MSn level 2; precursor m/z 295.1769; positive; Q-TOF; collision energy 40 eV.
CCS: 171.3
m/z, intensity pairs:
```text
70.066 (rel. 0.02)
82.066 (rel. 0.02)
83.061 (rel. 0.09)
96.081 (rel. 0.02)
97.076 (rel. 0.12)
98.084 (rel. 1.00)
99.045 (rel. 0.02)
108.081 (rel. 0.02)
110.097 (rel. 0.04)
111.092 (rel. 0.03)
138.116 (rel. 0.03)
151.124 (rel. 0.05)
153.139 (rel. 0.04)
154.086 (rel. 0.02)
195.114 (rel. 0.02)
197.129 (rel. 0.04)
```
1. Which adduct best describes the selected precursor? [M+H]+
2. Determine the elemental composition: C14H22N4O3
3. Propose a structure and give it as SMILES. CCc1nc(CN2CCN(C(C(=O)O)C3CC3)CC2)no1
